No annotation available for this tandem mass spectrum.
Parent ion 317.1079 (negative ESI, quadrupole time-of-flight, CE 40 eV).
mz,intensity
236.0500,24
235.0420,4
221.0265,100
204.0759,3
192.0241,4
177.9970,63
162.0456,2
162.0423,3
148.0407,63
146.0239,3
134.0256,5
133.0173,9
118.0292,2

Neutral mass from [M-H]-: 317.1079 + 1.0073 = 318.1152 Da.
58 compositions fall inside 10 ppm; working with C15H18N4O2S (+0.4 ppm; RDBE 9).
The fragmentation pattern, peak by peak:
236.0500 C10H10N3O2S-, loss of C5H7N
235.0420 C10H9N3O2S-, loss of C5H8N
221.0265 C9H7N3O2S-, loss of C6H10N
192.0241 C8H6N3OS-, loss of C7H11NO
We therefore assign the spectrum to COc1ccc(-c2nnc(SC(C)CCC#N)[nH]2)c(OC)c1, a compound of formula C15H18N4O2S.
